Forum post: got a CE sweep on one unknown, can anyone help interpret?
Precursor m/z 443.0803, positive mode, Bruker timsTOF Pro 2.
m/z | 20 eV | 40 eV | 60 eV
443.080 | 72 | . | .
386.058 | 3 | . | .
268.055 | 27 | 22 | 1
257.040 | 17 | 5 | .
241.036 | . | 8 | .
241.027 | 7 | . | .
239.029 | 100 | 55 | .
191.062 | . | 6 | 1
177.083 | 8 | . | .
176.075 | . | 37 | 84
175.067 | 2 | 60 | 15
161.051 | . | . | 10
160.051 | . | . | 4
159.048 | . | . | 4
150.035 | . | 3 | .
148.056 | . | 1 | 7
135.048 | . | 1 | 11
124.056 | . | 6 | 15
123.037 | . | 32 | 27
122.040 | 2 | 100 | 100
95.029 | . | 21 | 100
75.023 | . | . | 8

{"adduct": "[M+H]+", "fragments": "268.055 C11H11FN3O2S+; 175.067 C10H8FN2+; 95.029 C6H4F+", "formula": "C18H14F4N4O3S", "smiles": "Cc1c(S(=O)(=O)NCC(=O)Nc2ccc(F)c(F)c2F)cnn1-c1ccc(F)cc1", "name": "2-[1-(4-fluorophenyl)-5-methyl-1H-pyrazole-4-sulfonamido]-N-(2,3,4-trifluorophenyl)acetamide"}
